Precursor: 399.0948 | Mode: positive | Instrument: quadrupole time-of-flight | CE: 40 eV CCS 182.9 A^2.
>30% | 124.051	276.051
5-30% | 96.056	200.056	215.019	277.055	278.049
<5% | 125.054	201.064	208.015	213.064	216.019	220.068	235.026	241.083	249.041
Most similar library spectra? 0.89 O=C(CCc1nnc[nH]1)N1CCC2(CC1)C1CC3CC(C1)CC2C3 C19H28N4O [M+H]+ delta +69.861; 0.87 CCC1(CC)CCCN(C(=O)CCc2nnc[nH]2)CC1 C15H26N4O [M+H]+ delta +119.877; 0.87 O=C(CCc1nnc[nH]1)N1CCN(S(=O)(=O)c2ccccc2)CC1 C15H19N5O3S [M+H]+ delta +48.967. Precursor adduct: [M+H]+. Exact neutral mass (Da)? 398.0870. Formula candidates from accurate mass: C16H14ClF3N6O (+1.4 ppm), C11H16F6N4O3S (+7.0 ppm), C15H16ClFN6O4 (-7.6 ppm); 222 CHNOPSFCl formulas within 10 ppm. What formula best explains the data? C16H14ClF3N6O. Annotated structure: Cc1cc(NC(=O)CCc2nnc[nH]2)n(-c2cc(C(F)(F)F)ccc2Cl)n1. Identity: N-{1-[2-chloro-5-(trifluoromethyl)phenyl]-3-methyl-1H-pyrazol-5-yl}-3-(4H-1,2,4-triazol-3-yl)propanamide.
